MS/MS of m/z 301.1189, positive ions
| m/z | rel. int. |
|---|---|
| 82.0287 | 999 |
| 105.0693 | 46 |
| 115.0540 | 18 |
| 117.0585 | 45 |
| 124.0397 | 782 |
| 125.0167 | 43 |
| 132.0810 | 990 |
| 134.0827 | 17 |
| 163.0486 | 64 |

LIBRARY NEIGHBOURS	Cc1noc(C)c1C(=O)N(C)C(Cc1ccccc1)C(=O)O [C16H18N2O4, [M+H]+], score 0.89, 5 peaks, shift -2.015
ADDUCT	[M+H]+
NEUTRAL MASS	300.1110
FORMULA	C16H16N2O4
FRAGMENTS	132.0810 C9H10N+, 124.0397 C6H6NO2+, 82.0287 C4H4NO+
SMILES	Cc1noc(C)c1C(=O)N1CCc2ccccc2C1C(=O)O
NAME	2-(3,5-dimethyl-1,2-oxazole-4-carbonyl)-1,2,3,4-tetrahydroisoquinoline-1-carboxylic acid
INSTRUMENT	Bruker timsTOF Pro 2
COLLISION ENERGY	40 eV
CCS	165.9
